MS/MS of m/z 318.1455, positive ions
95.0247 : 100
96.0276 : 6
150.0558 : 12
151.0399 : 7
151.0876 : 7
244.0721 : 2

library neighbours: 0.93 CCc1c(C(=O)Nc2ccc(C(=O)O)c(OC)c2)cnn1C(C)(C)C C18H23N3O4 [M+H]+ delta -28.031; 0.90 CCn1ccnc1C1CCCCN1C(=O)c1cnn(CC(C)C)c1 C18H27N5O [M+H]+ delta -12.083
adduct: [M+H]+
formula: C16H19N3O4
fragments: 151.0876 C8H11N2O+; 151.0399 C8H7O3+; 150.0558 C8H8NO2+; 95.0247 C4H3N2O+
rdbe: 9
smiles: COc1cc(NC(=O)c2cnn(C(C)(C)C)c2)ccc1C(=O)O
instrument: Bruker timsTOF Pro 2
collision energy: 40 eV
ccs: 184.1
